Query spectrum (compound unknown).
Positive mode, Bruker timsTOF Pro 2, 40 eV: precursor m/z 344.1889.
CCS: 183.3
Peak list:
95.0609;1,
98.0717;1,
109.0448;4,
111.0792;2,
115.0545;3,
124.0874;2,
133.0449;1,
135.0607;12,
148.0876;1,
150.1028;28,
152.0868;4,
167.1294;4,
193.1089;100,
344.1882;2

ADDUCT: [M+H]+
NEUTRAL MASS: 343.1808
FRAGMENTS: 193.1089 C9H13N4O+; 150.1028 C8H12N3+; 135.0607 C9H8F+
DIAGNOSTIC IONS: 109.0448 = fluorobenzyl
FORMULA: C18H22FN5O
GROUPS: urea, benzene ring, aryl fluoride
SMILES: CCc1nc2n(n1)CC(NC(=O)NC1CC1c1cccc(F)c1)CC2
